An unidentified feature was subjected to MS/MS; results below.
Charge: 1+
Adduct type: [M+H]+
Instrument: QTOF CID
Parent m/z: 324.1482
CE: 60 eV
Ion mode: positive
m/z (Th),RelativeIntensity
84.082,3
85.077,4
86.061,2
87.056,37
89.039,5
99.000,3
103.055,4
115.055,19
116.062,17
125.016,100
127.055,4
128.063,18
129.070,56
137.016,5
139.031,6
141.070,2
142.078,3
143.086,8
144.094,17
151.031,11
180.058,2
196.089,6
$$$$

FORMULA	C16H22ClN3O2
SMILES	CC(=O)NCCNC(=O)N1CCC(c2ccc(Cl)cc2)CC1
